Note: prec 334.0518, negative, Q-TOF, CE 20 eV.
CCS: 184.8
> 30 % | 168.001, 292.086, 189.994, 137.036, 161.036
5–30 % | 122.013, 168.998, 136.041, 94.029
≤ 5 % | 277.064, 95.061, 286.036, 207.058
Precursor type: [M-H]-
Identify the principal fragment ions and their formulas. 137.036 C6H5N2O2-, 95.061 C5H7N2-, 94.029 C5H4NO-
Which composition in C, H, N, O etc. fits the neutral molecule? C14H11ClFN5O2
Tentative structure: C#CCC(NC(=O)c1cn(-c2cccc(Cl)c2F)nn1)C(N)=O
